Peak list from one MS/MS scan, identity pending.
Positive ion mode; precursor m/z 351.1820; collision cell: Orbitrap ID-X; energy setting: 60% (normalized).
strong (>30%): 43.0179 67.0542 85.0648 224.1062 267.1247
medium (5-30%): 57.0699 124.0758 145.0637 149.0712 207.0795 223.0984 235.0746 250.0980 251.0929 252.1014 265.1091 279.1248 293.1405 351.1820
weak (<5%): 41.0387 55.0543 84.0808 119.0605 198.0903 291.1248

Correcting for [M+H]+, the parent compound comes out at 351.1820 - 1.0073 = 350.1747 Da.
Formula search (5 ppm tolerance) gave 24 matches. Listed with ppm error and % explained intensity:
C11H24FN8O2P +1.0 ppm, 86%
C20H22N4O2 +1.3 ppm, 100%
C10H20F2N10O2 +2.4 ppm, 84%
C12H26N6O4S +3.1 ppm, 97%
Of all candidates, C20H22N4O2 explains the product ions best (+1.3 ppm, RDBE 12).
Main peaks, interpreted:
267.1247 C15H15N4O+, loss of C5H8O
85.0648 C5H9O+, loss of C15H14N4O
67.0542 C5H7+, loss of C15H16N4O2
57.0699 C4H9+, loss of C16H14N4O2; butyl cation
43.0179 C2H3O+, loss of C18H20N4O
Parts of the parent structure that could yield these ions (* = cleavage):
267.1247 *Nc1nc(Nc2cccc(OC)c2)nc2ccccc12
85.0648 *CC1CCCO1
Result: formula C20H22N4O2, SMILES COc1cccc(Nc2nc(NCC3CCCO3)c3ccccc3n2)c1
